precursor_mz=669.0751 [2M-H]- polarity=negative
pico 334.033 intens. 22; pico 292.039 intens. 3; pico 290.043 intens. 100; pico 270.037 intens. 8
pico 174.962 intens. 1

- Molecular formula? C13H15ClFNO4S
- In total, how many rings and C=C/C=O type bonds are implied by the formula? 6
- In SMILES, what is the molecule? CC1C(C(=O)O)CCCN1S(=O)(=O)c1ccc(Cl)cc1F
- Instrument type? Bruker timsTOF Pro 2
- CE: 40 eV
- Collision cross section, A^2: 231.4
